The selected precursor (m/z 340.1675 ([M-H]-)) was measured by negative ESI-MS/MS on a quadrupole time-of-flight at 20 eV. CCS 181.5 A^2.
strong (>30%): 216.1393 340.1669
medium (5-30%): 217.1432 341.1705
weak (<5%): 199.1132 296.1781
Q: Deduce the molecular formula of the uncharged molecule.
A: C19H23N3O3
Q: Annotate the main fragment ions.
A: 296.1781 C18H22N3O-, 216.1393 C14H18NO-, 199.1132 C14H15O-
Q: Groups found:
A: carboxylic acid; amide; benzene ring; pyrazole
Q: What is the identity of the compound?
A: 2-{3-[2-(4-phenylcyclohexyl)acetamido]-1H-pyrazol-1-yl}acetic acid
Q: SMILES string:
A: O=C(O)Cn1ccc(NC(=O)CC2CCC(c3ccccc3)CC2)n1
